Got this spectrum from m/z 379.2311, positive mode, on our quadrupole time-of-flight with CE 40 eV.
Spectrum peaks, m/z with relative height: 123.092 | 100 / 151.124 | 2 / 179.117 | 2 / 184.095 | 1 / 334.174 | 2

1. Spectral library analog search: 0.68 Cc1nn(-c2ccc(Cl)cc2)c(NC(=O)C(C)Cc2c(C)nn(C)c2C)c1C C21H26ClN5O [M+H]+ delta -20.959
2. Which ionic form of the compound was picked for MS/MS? [M+H]+
3. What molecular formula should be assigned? C20H28F2N4O
4. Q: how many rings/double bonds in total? 8
5. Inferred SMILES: Cc1nn(C)c(C)c1CC(C)C(=O)NCC(c1c(F)cccc1F)N(C)C
